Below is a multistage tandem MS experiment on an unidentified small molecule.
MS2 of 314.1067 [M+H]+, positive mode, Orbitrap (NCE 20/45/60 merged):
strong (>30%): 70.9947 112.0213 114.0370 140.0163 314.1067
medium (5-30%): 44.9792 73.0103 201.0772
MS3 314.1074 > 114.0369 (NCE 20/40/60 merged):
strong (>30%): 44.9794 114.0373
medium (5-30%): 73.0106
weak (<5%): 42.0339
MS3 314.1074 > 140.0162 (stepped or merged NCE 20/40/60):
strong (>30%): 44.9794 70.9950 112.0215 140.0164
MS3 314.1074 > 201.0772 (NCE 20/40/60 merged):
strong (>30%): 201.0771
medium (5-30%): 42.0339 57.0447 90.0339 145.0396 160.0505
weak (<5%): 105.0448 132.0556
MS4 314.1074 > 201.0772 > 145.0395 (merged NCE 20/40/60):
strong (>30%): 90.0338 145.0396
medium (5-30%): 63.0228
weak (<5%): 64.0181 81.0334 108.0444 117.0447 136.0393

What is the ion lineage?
C15H16N5OS+ -(C10H8N4O)-> C5H8NS+
C15H16N5OS+ -(C9H10N4)-> C6H6NOS+
C15H16N5OS+ -(C5H7NS)-> C10H9N4O+ -(C2H4N2)-> C8H5N2O+
{"formula": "C15H15N5OS", "smiles": "Cc1nc(-c2cccc(NC(=O)c3sc(C)nc3C)c2)n[nH]1"}
